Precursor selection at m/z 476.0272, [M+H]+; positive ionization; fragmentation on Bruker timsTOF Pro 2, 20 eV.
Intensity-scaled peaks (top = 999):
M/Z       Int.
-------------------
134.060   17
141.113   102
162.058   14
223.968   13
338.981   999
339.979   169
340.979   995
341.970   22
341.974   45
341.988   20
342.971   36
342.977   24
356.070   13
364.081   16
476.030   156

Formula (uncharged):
C20H18BrN3O4S
Please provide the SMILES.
n1c(SC(C)C(=O)Nc2ccc3c(c2)OCO3)n(CC)c(=O)c2cc(Br)ccc12
